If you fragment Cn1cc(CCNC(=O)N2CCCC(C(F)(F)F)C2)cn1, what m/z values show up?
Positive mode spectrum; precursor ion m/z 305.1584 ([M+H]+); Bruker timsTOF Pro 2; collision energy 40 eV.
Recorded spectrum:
{180.064(68.2)  154.085(30.3)  152.083(19.0)  137.058(43.4)  117.052(100.0)  109.077(55.8)  97.046(57.6)  77.021(21.0)}
